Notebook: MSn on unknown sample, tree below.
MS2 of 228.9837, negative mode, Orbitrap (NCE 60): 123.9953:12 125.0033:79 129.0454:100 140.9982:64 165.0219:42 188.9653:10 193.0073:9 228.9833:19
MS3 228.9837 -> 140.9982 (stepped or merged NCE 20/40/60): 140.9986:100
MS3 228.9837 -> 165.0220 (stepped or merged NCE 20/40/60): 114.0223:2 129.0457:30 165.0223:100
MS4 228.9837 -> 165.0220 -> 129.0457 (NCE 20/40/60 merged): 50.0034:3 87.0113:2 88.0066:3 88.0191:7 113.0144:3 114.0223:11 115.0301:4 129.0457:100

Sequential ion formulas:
C8H6ClN2O2S- -(O2S)-> C8H6ClN2- -(ClH)-> C8H5N2-
Q: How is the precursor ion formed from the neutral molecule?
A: [M-H]-
Q: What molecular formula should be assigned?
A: C8H7ClN2O2S
Q: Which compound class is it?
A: Organoheterocyclic compounds > Thiadiazines > Benzothiadiazines
Q: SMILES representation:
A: CC1=NS(=O)(=O)c2cc(Cl)ccc2N1
Q: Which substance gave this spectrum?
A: diazoxide
